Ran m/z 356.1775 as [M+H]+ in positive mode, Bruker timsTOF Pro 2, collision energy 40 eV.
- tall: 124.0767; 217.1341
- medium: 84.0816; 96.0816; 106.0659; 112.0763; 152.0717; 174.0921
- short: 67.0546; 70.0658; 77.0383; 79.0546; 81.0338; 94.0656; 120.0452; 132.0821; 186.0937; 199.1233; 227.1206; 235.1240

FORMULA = C20H22FN3O2
FRAGMENTS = 217.1341 C13H17N2O+; 152.0717 C8H10NO2+; 112.0763 C6H10NO+; 96.0816 C6H10N+; 84.0816 C5H10N+
DIAGNOSTIC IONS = 84.0816 = tetrahydropyridinium (piperidine type)
SMILES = O=C(CN1CCC(C(=O)Nc2ccccc2)CC1)Nc1ccc(F)cc1
